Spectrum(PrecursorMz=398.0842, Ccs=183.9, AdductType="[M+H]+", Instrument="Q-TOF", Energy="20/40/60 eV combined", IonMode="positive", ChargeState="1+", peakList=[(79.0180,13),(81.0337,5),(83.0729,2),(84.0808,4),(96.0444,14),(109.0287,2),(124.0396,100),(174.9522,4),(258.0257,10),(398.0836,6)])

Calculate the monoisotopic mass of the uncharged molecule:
397.0766
Calculated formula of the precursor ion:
C16H20N3O5S2+
Propose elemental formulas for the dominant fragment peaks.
124.0396 C6H6NO2+, 96.0444 C5H6NO+, 79.0180 C5H3O+
Label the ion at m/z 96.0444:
C5H6NO+
Name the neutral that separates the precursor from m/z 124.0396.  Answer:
C10H14N2O3S2
Indicative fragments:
84.0808 = tetrahydropyridinium (piperidine type)
Molecular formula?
C16H19N3O5S2
Double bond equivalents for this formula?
9
Does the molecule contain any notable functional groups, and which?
amide, sulfonamide, piperidine, furan, thiophene
Structure, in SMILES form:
NC(=O)c1ccc(CNC(=O)c2sccc2S(=O)(=O)N2CCCCC2)o1
